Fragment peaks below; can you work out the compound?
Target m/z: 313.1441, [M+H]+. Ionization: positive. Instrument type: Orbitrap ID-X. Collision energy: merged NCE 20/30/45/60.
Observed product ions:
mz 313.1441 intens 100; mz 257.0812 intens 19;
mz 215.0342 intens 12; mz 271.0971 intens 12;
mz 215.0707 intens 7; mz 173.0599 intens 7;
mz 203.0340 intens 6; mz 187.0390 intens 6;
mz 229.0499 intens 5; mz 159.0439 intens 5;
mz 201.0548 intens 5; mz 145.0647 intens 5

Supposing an [M+H]+ ion, M works out to 313.1441 - 1.0073 = 312.1368 Da.
17 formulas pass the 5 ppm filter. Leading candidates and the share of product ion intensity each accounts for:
C10H22FN4O4P +1.8 ppm, 89%
C19H20O4 +2.1 ppm, 100%
C9H18F2N6O4 +3.4 ppm, 100%
Tie-break: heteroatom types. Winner C19H20O4 (+2.1 ppm, RDBE 10); runner-up C9H18F2N6O4 needs more element kinds.
Assigned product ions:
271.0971 C16H15O4+, loss of C3H6
257.0812 C15H13O4+, loss of C4H8
229.0499 C13H9O4+, loss of C6H12
215.0707 C13H11O3+, loss of C6H10O
215.0342 C12H7O4+, loss of C7H14
203.0340 C11H7O4+, loss of C8H14
187.0390 C11H7O3+, loss of C8H14O
173.0599 C11H9O2+, loss of C8H12O2
159.0439 C10H7O2+, loss of C9H14O2
Record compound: nor-Dentatin [C19H20O4] C=CC(C)(C)c1c2c(c(O)c3ccc(=O)oc13)C=CC(C)(C)O2
Natural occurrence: Clausena excavata, Citrus trifoliata, among others
